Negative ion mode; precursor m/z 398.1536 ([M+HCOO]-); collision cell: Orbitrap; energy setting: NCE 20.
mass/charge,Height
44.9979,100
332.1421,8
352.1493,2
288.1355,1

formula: C17H21F2N3O3
fragments: 332.1421 C17H19FN3O3-
rdbe: 8
smiles: O=C(NC1CC1)C1CCCN(C(=O)c2cccc(OCC(F)F)n2)C1
